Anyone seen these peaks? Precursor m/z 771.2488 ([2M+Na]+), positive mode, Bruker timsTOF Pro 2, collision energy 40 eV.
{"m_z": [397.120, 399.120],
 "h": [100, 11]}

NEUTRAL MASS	374.1300
FORMULA	C19H22N2O4S
RDBE	10
